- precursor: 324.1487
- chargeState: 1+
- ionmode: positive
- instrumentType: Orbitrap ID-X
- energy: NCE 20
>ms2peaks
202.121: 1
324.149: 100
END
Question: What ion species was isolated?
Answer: [M+H]+
Question: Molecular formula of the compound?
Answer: C14H21N5O2S
Question: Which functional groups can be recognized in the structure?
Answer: sulfonamide; piperidine; pyrazole; pyrimidine
Question: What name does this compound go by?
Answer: N-methyl-N-(1-{5-methylpyrazolo[1,5-a]pyrimidin-7-yl}piperidin-3-yl)methanesulfonamide
Question: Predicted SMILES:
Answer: n12nccc1nc(C)cc2N1CCCC(N(C)S(C)(=O)=O)C1
